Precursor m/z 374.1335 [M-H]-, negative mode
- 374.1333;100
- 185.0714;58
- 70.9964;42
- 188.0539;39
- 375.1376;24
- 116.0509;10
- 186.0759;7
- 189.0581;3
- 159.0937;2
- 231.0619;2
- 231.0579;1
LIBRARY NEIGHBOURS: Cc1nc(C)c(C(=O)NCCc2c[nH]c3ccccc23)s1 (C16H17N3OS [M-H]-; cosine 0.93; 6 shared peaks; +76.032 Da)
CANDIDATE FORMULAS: C22H21N3OS (+0.6 ppm), C23H22NO2P (+5.2 ppm), C11H21N9O4S (-7.8 ppm), C19H17N7O2 (-9.6 ppm); 97 CHNOPSFCl formulas within 10 ppm
FORMULA: C22H21N3OS
SMILES: c1cccc2c(CCNC(=O)c3sc(Cc4ccccc4)nc3C)c[nH]c12
NAME: 2-benzyl-N-[2-(1H-indol-3-yl)ethyl]-4-methyl-1,3-thiazole-5-carboxamide
INSTRUMENT: Bruker timsTOF Pro 2
COLLISION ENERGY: stepped 20/40/60 eV
CCS: 194.1
